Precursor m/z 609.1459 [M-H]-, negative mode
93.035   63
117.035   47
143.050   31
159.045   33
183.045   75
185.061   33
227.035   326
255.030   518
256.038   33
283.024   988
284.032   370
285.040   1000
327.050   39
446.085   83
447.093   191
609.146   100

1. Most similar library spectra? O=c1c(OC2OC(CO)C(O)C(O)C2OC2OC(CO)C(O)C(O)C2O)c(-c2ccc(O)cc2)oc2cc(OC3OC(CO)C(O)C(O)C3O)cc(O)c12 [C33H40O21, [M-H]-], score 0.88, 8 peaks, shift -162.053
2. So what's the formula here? C27H30O16
3. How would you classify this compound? Phenylpropanoids and polyketides / Flavonoids
4. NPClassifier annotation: Shikimates and Phenylpropanoids > Flavonoids
5. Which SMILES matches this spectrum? OC1C(O)C(CO)OC(Oc2cc(O)c3c(=O)c(OC4OC(CO)C(O)C(O)C4O)c(-c4ccc(O)cc4)oc3c2)C1O
6. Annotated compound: Kaempferol 3,7-diglucoside
7. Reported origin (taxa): Vicia faba, Trigonella foenum-graecum, Wisteria floribunda and others
8. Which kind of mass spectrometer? Orbitrap ID-X, MSn scans merged into one pseudo-MS2
9. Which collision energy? stepped or merged NCE 20/30/40/60
